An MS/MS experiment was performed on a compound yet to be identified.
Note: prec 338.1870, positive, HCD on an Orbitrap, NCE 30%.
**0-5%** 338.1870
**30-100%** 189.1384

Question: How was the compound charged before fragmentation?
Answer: [M+H]+
Question: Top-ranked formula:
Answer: C20H23N3O2
Question: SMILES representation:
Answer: CCc1ccc(N(C(=O)Nc2ccccc2OC)C2=NCCC2)cc1
